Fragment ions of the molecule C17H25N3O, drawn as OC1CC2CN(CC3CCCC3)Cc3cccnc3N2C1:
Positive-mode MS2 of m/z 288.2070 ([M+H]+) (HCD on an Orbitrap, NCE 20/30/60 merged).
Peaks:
Large [above 30% of base peak]: [288.2072 / 191.1178 / 171.0917 / 135.1166 / 95.0602]
Medium [5-30%]: [189.1022 / 179.1291 / 173.1074 / 159.0915 / 156.0680 / 133.0757 / 110.0598 / 93.0694 / 79.0538 / 68.0492 / 55.0540]
